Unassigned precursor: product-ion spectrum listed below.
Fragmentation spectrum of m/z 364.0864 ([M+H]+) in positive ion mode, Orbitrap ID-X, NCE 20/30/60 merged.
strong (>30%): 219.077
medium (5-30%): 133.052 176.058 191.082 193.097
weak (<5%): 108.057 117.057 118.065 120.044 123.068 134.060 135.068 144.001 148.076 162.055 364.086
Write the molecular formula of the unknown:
C17H15ClFN3O3
Compound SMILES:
COc1ccc(C(=O)Nc2cccc(F)c2Cl)cc1N1CCNC1=O
